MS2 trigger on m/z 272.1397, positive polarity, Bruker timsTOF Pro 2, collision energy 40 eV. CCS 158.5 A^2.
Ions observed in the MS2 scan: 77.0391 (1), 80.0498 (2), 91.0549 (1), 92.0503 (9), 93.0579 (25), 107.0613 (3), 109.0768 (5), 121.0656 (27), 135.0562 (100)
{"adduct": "[M+H]+", "fragments": "135.0562 C7H7N2O+, 121.0656 C8H9O+, 93.0579 C6H7N+", "formula": "C15H17N3O2", "groups": "methoxy; urea; benzene ring; pyridine", "smiles": "COc1ccc(CNC(=O)NCc2cccnc2)cc1"}
